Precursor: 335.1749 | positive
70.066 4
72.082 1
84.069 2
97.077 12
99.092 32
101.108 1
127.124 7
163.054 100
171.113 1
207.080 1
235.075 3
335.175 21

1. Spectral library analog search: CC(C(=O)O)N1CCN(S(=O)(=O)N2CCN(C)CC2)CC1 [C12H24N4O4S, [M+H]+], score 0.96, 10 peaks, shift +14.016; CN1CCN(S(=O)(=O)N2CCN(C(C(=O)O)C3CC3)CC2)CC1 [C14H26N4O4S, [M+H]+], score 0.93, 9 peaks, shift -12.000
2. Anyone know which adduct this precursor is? [M+H]+
3. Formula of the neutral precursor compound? C13H26N4O4S
4. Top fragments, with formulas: 127.124 C7H15N2+; 99.092 C5H11N2+; 97.077 C5H9N2+
5. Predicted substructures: carboxylic acid; tertiary amine; sulfonamide; piperazine
6. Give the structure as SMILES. CCC(C(=O)O)N1CCN(S(=O)(=O)N2CCN(C)CC2)CC1
7. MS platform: Bruker timsTOF Pro 2
8. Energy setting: 20/40/60 eV combined
9. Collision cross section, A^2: 178.5
